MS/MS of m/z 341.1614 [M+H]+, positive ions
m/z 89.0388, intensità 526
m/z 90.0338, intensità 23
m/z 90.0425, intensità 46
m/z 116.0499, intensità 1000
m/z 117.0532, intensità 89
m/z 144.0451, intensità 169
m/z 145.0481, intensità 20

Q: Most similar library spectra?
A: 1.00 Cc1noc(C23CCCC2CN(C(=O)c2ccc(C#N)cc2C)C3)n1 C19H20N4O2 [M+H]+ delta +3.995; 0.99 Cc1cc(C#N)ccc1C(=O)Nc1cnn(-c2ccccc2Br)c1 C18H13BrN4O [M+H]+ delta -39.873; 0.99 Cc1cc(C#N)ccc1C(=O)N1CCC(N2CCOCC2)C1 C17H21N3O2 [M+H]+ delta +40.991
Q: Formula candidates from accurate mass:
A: C18H20N4O3 (+1.7 ppm), C16H22F2N4S (+2.4 ppm), C12H22F2N4O5 (-5.0 ppm), C10H25ClN8OS (-5.7 ppm); 49 CHNOPSFCl formulas within 10 ppm
Q: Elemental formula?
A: C18H20N4O3
Q: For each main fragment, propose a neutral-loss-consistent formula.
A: 144.0451 C9H6NO+, 116.0499 C8H6N+, 89.0388 C7H5+
Q: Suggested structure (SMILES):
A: Cc1noc(C(NC(=O)c2ccc(C#N)cc2C)C2CCOCC2)n1
Q: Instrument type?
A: Bruker timsTOF Pro 2
Q: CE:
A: 60 eV
Q: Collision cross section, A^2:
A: 185.4
